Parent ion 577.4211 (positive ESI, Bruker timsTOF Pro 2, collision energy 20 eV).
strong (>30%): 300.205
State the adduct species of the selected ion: [2M+Na]+
Monoisotopic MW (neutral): 277.2154
Molecular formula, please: C16H27N3O
